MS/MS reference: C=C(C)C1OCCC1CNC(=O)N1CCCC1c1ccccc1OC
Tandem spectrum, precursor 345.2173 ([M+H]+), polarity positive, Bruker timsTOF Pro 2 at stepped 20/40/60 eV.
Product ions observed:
Abundant [over 30%]: 70.0662 [C4H8N+], 91.0548 [C7H7+], 121.0654 [C8H9O+], 161.0967 [C11H13O+], 204.1026 [C12H14NO2+], 345.2182 [C20H29N2O3+]
Less abundant [5 to 30%]: 107.0495 [C7H7O+], 119.0499 [C8H7O+], 125.0967 [C8H13O+], 131.0500 [C9H7O+], 146.0731 [C10H10O+], 176.1079 [C11H14NO+], 221.1294 [C12H17N2O2+], 233.1294 [C13H17N2O2+]
Low abundance [up to 5%]: 93.0706 [C7H9+], 105.0703 [C8H9+], 128.0624 [C10H8+], 129.0704 [C10H9+], 135.0445 [C8H7O2+], 144.0583 [C10H8O+]
